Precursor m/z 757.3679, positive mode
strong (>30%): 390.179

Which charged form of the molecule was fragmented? [2M+Na]+
Neutral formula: C21H25N3O3
MS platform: Bruker timsTOF Pro 2
Collision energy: 20 eV
Collision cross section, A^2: 261.4
